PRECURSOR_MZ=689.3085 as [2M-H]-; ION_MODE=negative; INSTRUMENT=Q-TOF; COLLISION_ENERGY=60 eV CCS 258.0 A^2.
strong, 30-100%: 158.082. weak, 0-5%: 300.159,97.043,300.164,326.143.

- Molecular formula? C19H23NO5
- Product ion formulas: 158.082 C7H12NO3-
- Which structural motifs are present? carboxylic acid; amide; benzene ring; furan
- Inferred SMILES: c1oc2cc(C)c(C)cc2c1CC(=O)N(CC(=O)O)C1CCOCC1
